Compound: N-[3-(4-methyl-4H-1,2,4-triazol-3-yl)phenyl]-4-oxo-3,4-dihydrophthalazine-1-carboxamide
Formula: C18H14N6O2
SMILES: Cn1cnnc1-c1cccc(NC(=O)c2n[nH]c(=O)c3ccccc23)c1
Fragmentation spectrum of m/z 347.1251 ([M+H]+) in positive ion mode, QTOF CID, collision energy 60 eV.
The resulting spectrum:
<mzs>201.078 90.034 175.098 160.051 145.040 118.029 117.045 159.056 92.050 174.067 133.040 134.072 132.044 147.056 148.087 159.043</mzs>
<intensities>100 52 28 26 19 16 13 12 9 8 3 3 3 3 3 3</intensities>
CCS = 189.7
